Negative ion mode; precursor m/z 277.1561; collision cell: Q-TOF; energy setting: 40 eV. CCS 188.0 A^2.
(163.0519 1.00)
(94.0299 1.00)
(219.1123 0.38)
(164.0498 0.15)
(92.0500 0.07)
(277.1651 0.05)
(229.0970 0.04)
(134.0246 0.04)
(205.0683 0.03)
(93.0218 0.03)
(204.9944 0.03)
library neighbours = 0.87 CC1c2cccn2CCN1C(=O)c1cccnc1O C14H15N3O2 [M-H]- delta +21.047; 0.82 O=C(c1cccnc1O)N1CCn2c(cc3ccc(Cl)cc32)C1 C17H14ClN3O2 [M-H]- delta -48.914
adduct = [M-H]-
formula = C15H22N2O3
rdbe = 6
smiles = CCC1(CC)C(NC(=O)c2cncc(O)c2)CC1OC
